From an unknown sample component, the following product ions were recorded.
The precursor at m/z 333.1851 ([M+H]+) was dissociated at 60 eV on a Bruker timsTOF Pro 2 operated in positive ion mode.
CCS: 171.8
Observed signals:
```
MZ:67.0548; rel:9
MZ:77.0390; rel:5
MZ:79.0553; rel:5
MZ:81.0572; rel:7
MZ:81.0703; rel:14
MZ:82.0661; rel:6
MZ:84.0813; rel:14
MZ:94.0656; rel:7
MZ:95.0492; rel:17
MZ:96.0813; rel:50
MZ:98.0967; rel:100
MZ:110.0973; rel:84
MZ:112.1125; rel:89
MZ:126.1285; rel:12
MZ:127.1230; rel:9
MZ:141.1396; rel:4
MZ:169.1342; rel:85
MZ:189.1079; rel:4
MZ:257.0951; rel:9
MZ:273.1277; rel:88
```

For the [M+H]+ case the neutral comes to 333.1851 - 1.0073 = 332.1778 Da.
Elemental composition C15H28N2O4S (+2.5 ppm, RDBE 3), picked from 35 formulas within 10 ppm.
Peak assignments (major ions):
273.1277 C12H21N2O3S+, loss of C3H8O
126.1285 C8H16N+, loss of C7H13NO4S
112.1125 C7H14N+, loss of C8H15NO4S
110.0973 C7H12N+, loss of C8H17NO4S
98.0967 C6H12N+, loss of C9H17NO4S
96.0813 C6H10N+, loss of C9H19NO4S
95.0492 C6H7O+, loss of C9H22N2O3S
84.0813 C5H10N+, loss of C10H19NO4S
81.0703 C6H9+, loss of C9H20N2O4S
Substructure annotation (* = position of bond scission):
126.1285 *CCC(C*)CCN(C)C
96.0813 *CCC1CCN(*)C1
95.0492 *CC1(C(*)=O)CCC1
Identification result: methyl 1-[({3-[2-(dimethylamino)ethyl]pyrrolidin-1-yl}sulfonyl)methyl]cyclobutane-1-carboxylate (C15H28N2O4S) with SMILES CN(C)CCC1CCN(S(=O)(=O)CC2(C(=O)OC)CCC2)C1.
